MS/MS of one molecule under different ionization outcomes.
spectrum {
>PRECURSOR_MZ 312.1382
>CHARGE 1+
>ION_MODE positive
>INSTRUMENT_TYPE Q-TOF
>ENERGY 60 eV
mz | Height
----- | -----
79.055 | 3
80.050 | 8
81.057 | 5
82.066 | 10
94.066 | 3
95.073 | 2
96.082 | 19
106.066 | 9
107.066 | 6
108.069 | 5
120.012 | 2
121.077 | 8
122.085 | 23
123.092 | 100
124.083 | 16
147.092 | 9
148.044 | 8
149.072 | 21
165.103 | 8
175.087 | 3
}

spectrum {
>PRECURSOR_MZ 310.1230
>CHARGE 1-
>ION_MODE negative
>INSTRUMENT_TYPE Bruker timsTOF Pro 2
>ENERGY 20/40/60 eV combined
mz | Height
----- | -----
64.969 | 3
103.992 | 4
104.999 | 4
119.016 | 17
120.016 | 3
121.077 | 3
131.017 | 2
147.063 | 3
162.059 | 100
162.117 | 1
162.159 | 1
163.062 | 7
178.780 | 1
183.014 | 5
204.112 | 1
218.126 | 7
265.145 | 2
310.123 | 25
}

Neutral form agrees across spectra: 311.1309 from 312.1382 as [M+H]+, 311.1303 from 310.1230 as [M-H]-.
Q: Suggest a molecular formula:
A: C14H21N3O3S
Q: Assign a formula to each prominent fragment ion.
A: from the [M-H]- precursor, 162.059 C6H12NO2S-, 121.077 C7H9N2-, 119.016 C4H7O2S-, 64.969 HO2S-
Q: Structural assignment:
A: Cc1ccc(NC(=O)CC2CS(=O)(=O)CCN2C)c(C)n1
